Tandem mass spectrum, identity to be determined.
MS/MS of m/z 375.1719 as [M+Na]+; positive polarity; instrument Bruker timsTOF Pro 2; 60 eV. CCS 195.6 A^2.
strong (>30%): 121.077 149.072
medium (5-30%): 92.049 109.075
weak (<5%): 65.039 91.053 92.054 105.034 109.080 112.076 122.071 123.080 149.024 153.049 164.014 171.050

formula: C18H28N2O3S
smiles: Cc1ccn(C(=O)CS(=O)(=O)CC(C)C)c(=NC2CCCCC2)c1
